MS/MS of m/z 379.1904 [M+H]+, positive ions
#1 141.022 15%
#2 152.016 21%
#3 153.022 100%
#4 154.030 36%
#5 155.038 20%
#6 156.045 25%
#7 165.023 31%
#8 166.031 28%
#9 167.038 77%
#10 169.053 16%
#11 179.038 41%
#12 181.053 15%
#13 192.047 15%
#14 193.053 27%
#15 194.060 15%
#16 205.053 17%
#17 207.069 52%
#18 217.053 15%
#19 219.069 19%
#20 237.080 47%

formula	C19H27ClN4O2
smiles	CC(C)Cc1noc(CNc2cc(Cl)ccc2N2CCC(CO)CC2)n1
instrument	Bruker timsTOF Pro 2
collision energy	60 eV
ccs	189.4
